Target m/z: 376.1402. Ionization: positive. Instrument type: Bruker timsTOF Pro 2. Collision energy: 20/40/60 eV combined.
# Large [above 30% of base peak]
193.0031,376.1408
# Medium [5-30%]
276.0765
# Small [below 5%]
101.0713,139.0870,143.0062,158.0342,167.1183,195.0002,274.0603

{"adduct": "[M+H]+", "formula": "C17H21ClF3N3O", "smiles": "O=C1NCCCN1C1CCN(Cc2ccc(Cl)c(C(F)(F)F)c2)CC1"}
